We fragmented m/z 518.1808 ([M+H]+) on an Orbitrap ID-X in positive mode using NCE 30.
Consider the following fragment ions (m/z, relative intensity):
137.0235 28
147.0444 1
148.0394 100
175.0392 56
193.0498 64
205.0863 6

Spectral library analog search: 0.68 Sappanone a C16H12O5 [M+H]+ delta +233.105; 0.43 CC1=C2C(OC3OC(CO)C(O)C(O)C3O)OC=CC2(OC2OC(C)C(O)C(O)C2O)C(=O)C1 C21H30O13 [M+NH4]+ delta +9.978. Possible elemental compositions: C29H27NO8 (-0.3 ppm), C20H36ClNO10S (-2.6 ppm), C23H29ClN7O3P (-4.4 ppm); 196 CHNOPSFCl formulas within 5 ppm. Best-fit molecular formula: C29H27NO8. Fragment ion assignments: 193.0498 C10H9O4+; 175.0392 C10H7O3+; 148.0394 C8H6NO2+. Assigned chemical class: Benzenoids > Benzene and substituted derivatives > Benzophenones. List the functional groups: carboxylic acid; ketone; phenol; benzene ring. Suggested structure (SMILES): O=C(O)CCc1cc(C(=O)c2ccc(OC3CCCC3)cc2O)ccc1OCc1ccc2c(=O)[nH]oc2c1.
